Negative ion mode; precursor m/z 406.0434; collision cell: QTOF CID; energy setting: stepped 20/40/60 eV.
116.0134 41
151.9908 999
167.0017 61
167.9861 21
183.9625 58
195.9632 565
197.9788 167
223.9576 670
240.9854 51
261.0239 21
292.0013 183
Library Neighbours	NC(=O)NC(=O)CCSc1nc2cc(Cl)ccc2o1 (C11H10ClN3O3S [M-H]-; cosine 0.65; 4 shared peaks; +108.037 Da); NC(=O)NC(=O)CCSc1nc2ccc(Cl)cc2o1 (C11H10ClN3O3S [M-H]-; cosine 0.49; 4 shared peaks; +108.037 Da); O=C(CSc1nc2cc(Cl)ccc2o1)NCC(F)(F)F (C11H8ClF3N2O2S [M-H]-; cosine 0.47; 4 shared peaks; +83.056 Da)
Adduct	[M-H]-
Formula	C18H15ClFN3O3S
Name	3-{2-[(5-chloro-1,3-benzoxazol-2-yl)sulfanyl]-N-(4-fluorophenyl)acetamido}propanamide
Smiles	NC(=O)CCN(C(=O)CSc1nc2cc(Cl)ccc2o1)c1ccc(F)cc1
